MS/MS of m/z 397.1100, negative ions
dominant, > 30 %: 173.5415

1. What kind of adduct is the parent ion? [M+Cl]-
2. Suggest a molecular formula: C17H22N4O3S
3. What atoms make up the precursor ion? C17H22ClN4O3S-
4. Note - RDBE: 9
5. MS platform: Orbitrap ID-X
6. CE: stepped or merged NCE 15/20/60
